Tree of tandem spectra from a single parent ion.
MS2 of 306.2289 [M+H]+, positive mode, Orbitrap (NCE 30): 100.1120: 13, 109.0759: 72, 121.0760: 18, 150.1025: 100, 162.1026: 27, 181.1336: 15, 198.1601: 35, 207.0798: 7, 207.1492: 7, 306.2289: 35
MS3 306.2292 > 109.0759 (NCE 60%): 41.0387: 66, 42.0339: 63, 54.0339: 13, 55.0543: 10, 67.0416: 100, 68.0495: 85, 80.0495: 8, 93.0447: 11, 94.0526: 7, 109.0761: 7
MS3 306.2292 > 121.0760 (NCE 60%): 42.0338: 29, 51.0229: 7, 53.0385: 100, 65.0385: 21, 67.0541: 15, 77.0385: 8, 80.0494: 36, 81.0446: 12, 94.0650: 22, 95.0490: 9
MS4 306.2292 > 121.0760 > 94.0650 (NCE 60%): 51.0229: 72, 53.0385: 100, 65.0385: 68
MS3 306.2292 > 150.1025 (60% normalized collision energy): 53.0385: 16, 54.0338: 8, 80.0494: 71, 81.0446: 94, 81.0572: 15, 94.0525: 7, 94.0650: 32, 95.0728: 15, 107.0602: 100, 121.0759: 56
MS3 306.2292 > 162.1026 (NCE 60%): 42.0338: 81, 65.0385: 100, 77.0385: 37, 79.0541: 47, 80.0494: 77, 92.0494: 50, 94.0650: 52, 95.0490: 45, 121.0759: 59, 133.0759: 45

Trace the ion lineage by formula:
C16H28N5O+ -(C10H19N3O)-> C6H9N2+
C16H28N5O+ -(C9H19N3O)-> C7H9N2+ -(CHN)-> C6H8N+
C16H28N5O+ -(C8H16N2O)-> C8H12N3+
C16H28N5O+ -(C7H16N2O)-> C9H12N3+
1. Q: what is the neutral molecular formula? C16H27N5O
2. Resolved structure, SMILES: Cn1cncc1C1CN(CC(=O)N2CCCCCC2)CC1N
